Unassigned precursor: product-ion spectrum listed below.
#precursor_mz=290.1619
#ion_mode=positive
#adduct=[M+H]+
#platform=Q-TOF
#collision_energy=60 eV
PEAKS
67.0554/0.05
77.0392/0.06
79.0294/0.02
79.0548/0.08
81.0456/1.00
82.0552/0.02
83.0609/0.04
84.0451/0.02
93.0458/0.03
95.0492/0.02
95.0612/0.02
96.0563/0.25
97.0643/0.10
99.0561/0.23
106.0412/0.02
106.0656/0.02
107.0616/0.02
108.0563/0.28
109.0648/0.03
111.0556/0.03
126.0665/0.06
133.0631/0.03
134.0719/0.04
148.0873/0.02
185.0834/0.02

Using [M+H]+, the arithmetic 290.1619 - 1.0073 gives 289.1546 Da for M.
Candidates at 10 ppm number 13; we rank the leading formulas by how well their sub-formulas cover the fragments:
C14H19N5O2 +2.6 ppm, 99%
C11H20FN5O3 -1.4 ppm, 98%
C12H24N3O3P -3.1 ppm, 96%
C11H23N5O2S -9.1 ppm, 94%
Coverage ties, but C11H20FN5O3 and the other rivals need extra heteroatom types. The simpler C14H19N5O2 is right (+2.6 ppm; RDBE 8).
With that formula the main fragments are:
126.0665 C5H8N3O+, loss of C9H12N2O
108.0563 C5H6N3+, loss of C9H14N2O2
99.0561 C4H7N2O+, loss of C10H13N3O
96.0563 C4H6N3+, loss of C10H14N2O2
81.0456 C4H5N2+, loss of C10H15N3O2
79.0548 C6H7+, loss of C8H13N5O2
77.0392 C6H5+, loss of C8H15N5O2
Candidate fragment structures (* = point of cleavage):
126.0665 *Nc1nccc(CO)n1
108.0563 *Cc1ccnc(N*)n1
99.0561 *Cc1nnc(C)o1
96.0563 *Nc1nccc(*)n1
Hit: (2-{[(1S,3R)-3-[(5-methyl-1,3,4-oxadiazol-2-yl)methyl]cyclopentyl]amino}pyrimidin-4-yl)methanol, C14H19N5O2, Cc1nnc(CC2CCC(Nc3nccc(CO)n3)C2)o1
